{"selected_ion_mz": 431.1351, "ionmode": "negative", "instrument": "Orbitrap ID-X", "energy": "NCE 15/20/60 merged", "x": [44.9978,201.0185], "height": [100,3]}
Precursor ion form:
[M+HCOO]-
Elemental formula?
C21H22O7
MS2 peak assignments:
201.0185 C11H5O4-; 44.9978 CHO2-
Name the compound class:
Furanocoumarins
Identify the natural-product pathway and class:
Shikimates and Phenylpropanoids; Coumarins
Identified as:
Ostruthol
In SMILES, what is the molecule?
CC=C(C)C(=O)OC(COc1c2ccoc2cc2oc(=O)ccc12)C(C)(C)O
What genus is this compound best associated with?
Angelica
